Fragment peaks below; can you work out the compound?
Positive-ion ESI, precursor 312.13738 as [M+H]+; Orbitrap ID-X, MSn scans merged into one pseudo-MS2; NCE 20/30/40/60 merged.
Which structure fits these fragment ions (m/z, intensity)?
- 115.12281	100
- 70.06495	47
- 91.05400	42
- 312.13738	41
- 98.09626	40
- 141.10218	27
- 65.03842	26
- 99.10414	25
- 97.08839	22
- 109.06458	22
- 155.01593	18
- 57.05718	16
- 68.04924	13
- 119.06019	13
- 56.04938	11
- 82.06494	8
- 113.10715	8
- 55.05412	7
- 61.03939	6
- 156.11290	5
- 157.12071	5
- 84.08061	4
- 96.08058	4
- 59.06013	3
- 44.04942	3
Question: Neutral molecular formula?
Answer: C14H21N3O3S
Question: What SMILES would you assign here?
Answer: c1(C)ccc(S(=O)(=O)NC(=O)NN2CCCCCC2)cc1
Question: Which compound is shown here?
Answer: tolazamide
